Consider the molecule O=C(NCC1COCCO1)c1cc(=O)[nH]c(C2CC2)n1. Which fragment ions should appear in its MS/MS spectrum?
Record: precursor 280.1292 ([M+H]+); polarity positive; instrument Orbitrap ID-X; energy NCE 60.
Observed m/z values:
peak_mz = 41.038; 45.033; 57.033; 68.013; 68.049; 135.055; 181.061
I = 0.03; 0.29; 0.59; 0.09; 1.00; 0.21; 0.02
ann = C3H5+; C2H5O+; C3H5O+; C3H2NO+; C4H6N+; C7H7N2O+; -
